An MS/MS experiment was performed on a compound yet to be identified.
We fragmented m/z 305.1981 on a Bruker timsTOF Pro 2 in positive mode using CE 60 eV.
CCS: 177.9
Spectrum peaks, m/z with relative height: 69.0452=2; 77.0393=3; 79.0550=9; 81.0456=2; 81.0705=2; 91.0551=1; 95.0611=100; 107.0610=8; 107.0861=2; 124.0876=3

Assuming [M+H]+, subtracting the adduct gives 305.1981 - 1.0073 = 304.1908 Da for the neutral.
Formula: C16H24N4O2, +3.0 ppm, RDBE 7 (one of 13 candidates at 10 ppm).
Product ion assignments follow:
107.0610 C6H7N2+, loss of C10H18N2O2
95.0611 C5H7N2+, loss of C11H18N2O2
79.0550 C6H7+, loss of C10H18N4O2
Hence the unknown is O=C(CCC1CCCC1)NCC(=O)N1CC(c2ncc[nH]2)C1, corresponding to C16H24N4O2.
